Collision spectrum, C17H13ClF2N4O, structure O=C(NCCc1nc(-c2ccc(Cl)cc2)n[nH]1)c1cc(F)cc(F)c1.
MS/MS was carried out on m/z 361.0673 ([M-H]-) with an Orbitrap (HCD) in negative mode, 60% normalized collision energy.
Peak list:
strong (>30%): 192.0336
medium (5-30%): 41.9981 93.0143 156.0568 204.0338
weak (<5%): 113.0207 149.0040 164.0274
